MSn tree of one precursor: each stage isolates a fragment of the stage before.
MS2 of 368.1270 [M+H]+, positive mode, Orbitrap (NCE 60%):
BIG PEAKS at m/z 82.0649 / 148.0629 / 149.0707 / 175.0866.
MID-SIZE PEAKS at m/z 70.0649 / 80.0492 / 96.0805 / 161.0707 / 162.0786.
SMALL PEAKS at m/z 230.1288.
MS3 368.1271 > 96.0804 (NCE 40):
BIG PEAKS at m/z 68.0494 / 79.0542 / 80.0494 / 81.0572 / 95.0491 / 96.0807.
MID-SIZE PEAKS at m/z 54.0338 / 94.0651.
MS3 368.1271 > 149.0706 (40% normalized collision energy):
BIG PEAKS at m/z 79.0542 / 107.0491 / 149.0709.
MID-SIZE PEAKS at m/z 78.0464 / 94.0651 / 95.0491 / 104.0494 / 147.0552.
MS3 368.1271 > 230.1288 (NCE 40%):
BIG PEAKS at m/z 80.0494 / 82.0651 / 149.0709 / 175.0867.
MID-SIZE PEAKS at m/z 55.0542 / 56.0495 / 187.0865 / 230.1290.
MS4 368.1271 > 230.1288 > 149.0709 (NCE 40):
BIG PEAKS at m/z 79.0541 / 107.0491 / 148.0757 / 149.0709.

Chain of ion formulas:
C16H22N3O5S+ -(C10H12N2O5S)-> C6H10N+
C16H22N3O5S+ -(C8H13NO4S)-> C8H9N2O+
C16H22N3O5S+ -(C3H6O4S)-> C13H16N3O+ -(C5H7N)-> C8H9N2O+
Anyone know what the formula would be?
C16H21N3O5S
Proposed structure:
Cc1ccc2oc(N3CCN(CCS(=O)(=O)CC(=O)O)CC3)nc2c1
